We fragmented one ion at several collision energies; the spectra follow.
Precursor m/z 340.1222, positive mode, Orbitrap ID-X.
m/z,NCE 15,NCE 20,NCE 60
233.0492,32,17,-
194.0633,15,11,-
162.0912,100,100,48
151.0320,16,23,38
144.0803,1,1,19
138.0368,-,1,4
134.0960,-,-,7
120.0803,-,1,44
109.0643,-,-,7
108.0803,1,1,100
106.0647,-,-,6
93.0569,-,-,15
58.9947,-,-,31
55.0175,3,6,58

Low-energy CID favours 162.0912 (C10H12NO+), whereas high-energy CID favours 108.0803 (C7H10N+).
Give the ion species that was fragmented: [M+H]+. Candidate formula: C17H17N5OS. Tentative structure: Cc1cccc(NC(=O)CCSc2nnnn2-c2ccccc2)c1.
